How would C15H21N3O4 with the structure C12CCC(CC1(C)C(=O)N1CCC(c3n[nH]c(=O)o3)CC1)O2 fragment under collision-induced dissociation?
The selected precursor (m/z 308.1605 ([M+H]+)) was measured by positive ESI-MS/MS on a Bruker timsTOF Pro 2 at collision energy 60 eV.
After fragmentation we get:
strong (>30%): 77.0394 [C6H5+] 91.0547 [C7H7+] 93.0699 [C7H9+]
medium (5-30%): 79.0553 [C6H7+] 81.0704 [C6H9+] 82.0662 [C5H8N+] 83.0607 [C4H7N2+] 83.0854 [C6H11+] 92.0505 [C6H6N+] 95.0503 [C6H7O+] 111.0807 [C7H11O+] 125.0723 [C6H9N2O+]
Ion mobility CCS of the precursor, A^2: 172.9
